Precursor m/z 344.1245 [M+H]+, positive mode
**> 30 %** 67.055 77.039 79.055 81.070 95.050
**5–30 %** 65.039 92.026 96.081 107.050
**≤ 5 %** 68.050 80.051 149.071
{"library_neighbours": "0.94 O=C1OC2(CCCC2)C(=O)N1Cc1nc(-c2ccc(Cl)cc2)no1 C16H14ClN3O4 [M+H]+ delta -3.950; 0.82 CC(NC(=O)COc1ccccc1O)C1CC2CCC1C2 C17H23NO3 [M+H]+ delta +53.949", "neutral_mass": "343.1168", "formula": "C17H17N3O5", "diagnostic_ions": "77.039 = phenyl", "smiles": "COc1cccc(-c2noc(CN3C(=O)OC4(CCCC4)C3=O)n2)c1", "instrument": "Bruker timsTOF Pro 2", "collision_energy": "60 eV", "ccs": "183.5"}
